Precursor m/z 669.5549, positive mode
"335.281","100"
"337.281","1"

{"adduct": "[2M+H]+", "formula": "C19H34N4O", "fragments": "335.281 C19H35N4O+", "rdbe": "5", "instrument": "Bruker timsTOF Pro 2", "collision_energy": "20 eV", "ccs": "267.7"}
